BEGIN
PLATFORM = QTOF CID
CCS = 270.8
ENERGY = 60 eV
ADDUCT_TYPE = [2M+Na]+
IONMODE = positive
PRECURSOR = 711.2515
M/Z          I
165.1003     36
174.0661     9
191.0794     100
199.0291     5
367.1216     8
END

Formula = C17H20N4O2S
Rdbe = 10
Smiles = NC(=O)C1CCCCC1NC(=O)Nc1nc(-c2ccccc2)cs1
